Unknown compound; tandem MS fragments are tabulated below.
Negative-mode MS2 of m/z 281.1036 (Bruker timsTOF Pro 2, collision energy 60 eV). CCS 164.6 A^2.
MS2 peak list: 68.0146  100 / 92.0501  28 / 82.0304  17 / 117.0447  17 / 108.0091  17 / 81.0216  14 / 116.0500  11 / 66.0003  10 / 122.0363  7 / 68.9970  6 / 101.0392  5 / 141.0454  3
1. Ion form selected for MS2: [M-H]-
2. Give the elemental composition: C15H14N4O2
3. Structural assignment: Cc1cnn(-c2ccccc2)c1NC(=O)Cc1ccon1
